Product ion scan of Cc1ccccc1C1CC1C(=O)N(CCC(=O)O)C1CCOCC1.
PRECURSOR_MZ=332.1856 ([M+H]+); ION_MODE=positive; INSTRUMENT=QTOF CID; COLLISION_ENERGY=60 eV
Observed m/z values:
mz = 91.055 h = 30 label = C7H7+, mz = 115.055 h = 69 label = C9H7+, mz = 116.062 h = 40 label = C9H8+, mz = 128.063 h = 3 label = C10H8+, mz = 129.071 h = 5 label = C10H9+, mz = 131.085 h = 17 label = C10H11+, mz = 141.070 h = 38 label = C11H9+, mz = 144.058 h = 100 label = C10H8O+, mz = 158.074 h = 2 label = C11H10O+, mz = 159.081 h = 4 label = C11H11O+
